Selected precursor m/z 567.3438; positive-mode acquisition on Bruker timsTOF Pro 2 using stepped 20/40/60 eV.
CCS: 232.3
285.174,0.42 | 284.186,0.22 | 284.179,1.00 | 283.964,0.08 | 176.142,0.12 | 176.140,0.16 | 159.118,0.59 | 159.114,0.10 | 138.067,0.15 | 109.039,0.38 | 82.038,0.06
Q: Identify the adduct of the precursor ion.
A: [2M+H]+
Q: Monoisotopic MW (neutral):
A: 283.1685
Q: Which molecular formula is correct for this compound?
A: C17H21N3O
Q: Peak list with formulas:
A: 284.179 C17H22N3O+, 176.142 C12H18N+, 159.118 C12H15+, 138.067 C6H8N3O+, 109.039 C5H5N2O+
Q: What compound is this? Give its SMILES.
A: Cc1ccc(C)c(C2CCCN2C(=O)Cc2ccn[nH]2)c1
